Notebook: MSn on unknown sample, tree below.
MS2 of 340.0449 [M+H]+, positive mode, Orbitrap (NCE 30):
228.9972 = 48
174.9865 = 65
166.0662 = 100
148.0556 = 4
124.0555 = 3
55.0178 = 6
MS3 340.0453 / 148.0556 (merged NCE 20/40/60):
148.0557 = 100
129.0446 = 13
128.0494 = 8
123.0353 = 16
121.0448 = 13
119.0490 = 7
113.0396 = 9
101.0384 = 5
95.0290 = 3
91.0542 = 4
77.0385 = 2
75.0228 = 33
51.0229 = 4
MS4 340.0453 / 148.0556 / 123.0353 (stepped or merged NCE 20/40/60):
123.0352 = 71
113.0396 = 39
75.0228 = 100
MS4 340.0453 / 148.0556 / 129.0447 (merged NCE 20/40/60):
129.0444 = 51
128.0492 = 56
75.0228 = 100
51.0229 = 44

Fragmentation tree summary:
C14H16BrFN3O+, minus C5H9BrN2O gives C9H7FN+
FORMULA	C14H15BrFN3O
SMILES	Cc1nn(CCC(=O)Nc2ccc(F)cc2)c(C)c1Br
